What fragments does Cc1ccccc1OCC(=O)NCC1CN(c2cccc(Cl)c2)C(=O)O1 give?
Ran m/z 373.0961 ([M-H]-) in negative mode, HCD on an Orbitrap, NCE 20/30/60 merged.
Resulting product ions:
(82.0292 6) "C4H4NO-"
(107.0496 100) "C7H7O-"
(329.1055 9) "C18H18ClN2O2-"
